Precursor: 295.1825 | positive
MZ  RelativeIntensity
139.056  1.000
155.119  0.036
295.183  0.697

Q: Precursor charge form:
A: [M+H]+
Q: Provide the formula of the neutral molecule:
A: C16H23FN2O2
Q: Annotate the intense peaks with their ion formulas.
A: 155.119 C8H15N2O+; 139.056 C8H8FO+
Q: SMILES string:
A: COc1ccc(CN2CCCC(CC(N)=O)CC2)cc1F
Q: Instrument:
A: Bruker timsTOF Pro 2
Q: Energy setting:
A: 20 eV
Q: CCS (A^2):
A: 168.5
